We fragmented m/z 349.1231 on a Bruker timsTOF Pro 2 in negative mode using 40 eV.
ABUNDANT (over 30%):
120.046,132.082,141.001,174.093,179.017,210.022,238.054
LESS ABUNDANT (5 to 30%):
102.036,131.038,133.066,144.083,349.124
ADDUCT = [M-H]-
FORMULA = C17H22N2O4S
SMILES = N1C(=O)CCCCC1CC(=O)NC1CCS(=O)(=O)c2ccccc21
NAME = N-(1,1-dioxo-3,4-dihydro-2H-1lambda6-benzothiopyran-4-yl)-2-(7-oxoazepan-2-yl)acetamide
